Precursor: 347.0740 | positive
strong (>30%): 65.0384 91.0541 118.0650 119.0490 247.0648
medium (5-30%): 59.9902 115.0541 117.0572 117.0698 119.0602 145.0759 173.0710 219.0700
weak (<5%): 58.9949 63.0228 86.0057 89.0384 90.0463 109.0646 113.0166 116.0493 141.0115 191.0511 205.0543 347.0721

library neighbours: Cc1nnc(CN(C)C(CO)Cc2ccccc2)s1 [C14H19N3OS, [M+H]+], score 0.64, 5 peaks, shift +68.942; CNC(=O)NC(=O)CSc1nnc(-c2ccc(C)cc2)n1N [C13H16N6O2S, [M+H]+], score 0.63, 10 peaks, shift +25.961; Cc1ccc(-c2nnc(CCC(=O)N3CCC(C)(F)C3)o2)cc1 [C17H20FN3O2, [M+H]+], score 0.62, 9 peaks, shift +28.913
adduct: [M+H]+
neutral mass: 346.0671
formula: C14H14N6OS2
precursor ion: C14H15N6OS2+
smiles: Cc1ccc(-c2nnc(SCC(=O)Nc3nccs3)n2N)cc1
instrument: Orbitrap ID-X, MSn scans merged into one pseudo-MS2
collision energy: NCE 15/20/30/40/60 merged
